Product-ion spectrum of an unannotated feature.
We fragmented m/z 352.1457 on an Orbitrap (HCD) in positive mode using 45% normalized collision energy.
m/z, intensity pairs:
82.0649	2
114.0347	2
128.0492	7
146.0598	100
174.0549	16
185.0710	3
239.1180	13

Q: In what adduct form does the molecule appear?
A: [M+H]+
Q: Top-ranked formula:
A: C20H18FN3O2
Q: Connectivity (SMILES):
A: O=C(c1ccc2ccccc2n1)N1CCC(COc2ccc(F)cn2)C1
Q: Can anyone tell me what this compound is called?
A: 2-(3-{[(5-fluoropyridin-2-yl)oxy]methyl}pyrrolidine-1-carbonyl)quinoline
